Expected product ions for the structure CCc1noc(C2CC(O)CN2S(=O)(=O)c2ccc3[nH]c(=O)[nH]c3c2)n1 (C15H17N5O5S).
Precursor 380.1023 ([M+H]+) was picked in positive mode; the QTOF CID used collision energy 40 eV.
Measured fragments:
{"mass_to_charge": [68.0499,86.0605,105.0451,133.0403,149.0351,197.0021,282.0545], "rel": [3,14,5,100,31,52,2], "ann": ["C4H6N+","C4H8NO+","C6H5N2+","C7H5N2O+","C7H5N2O2+","C7H5N2O3S+","C11H12N3O4S+"]}
Ion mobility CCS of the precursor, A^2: 187.2
